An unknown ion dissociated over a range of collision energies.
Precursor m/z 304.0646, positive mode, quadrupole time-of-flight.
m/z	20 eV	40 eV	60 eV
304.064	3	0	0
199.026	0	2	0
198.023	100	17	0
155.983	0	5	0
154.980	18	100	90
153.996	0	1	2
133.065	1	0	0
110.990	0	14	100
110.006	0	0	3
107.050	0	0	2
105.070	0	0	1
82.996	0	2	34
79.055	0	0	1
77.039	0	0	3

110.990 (C5H3OS+) becomes the base peak at high energy, while 198.023 (C8H8NO3S+) holds that role at low energy.
- Precursor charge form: [M+H]+
- Write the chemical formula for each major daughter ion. 198.023 C8H8NO3S+, 154.980 C6H3O3S+, 110.990 C5H3OS+, 82.996 C4H3S+
- Determine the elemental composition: C15H13NO4S
- Suggested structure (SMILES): c1cccc2c1CN(C(=O)c1ccc(C(=O)O)s1)CCO2
- Identified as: 5-(2,3,4,5-tetrahydro-1,4-benzoxazepine-4-carbonyl)thiophene-2-carboxylic acid
